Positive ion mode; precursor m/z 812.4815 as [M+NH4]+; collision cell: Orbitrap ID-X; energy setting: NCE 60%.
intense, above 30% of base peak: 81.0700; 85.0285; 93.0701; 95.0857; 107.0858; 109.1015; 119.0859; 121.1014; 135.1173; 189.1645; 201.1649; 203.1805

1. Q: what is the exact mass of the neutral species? 794.4453
2. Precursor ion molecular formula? C42H70NO14+
3. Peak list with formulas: 201.1649 C15H21+, 121.1014 C9H13+, 107.0858 C8H11+, 95.0857 C7H11+, 81.0700 C6H9+
4. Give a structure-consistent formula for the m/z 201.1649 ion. C15H21+
5. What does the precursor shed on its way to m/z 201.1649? C27H49NO14
6. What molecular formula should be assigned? C42H66O14
7. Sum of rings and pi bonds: 10
8. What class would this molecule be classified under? Lipids and lipid-like molecules > Prenol lipids
9. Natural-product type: Terpenoids; Triterpenoids; Oleanane triterpenoids
10. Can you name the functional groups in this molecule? carboxylic acid; alcohol; glycoside
11. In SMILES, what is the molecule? CC12CCC3(C(=O)O)CCC(C)(C)CC3C1=CCC1C3(C)CCC(OC4OC(C(=O)O)C(O)C(O)C4OC4OC(CO)C(O)C(O)C4O)C(C)(C)C3CCC12C
12. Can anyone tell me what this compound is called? Zingibroside R1
